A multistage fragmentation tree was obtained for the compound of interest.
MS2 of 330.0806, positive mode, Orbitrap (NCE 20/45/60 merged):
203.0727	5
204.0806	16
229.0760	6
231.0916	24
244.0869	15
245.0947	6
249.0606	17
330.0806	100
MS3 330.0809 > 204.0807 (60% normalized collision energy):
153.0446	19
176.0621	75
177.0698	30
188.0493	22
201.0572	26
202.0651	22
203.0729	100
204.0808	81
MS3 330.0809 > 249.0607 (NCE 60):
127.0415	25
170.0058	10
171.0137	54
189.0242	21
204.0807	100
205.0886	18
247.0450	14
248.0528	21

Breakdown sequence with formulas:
C18H12N5S+ -(C3H2N4S)-> C15H10N+
Question: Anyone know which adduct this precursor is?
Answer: [M+H]+
Question: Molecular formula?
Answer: C18H11N5S
Question: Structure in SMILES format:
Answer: c1ccc(-c2cc(-c3nn4cnnc4s3)c3ccccc3n2)cc1
